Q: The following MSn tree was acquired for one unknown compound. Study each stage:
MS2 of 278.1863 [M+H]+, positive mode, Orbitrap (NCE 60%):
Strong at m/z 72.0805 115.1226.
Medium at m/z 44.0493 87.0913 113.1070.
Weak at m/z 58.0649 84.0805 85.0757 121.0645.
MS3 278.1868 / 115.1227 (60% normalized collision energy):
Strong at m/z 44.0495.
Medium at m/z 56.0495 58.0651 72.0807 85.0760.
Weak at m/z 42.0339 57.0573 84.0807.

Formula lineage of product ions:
C15H24N3O2+, minus C9H9NO2 gives C6H15N2+
{"formula": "C15H23N3O2", "smiles": "CCN1CCN(C(=O)NCCc2ccc(O)cc2)CC1"}
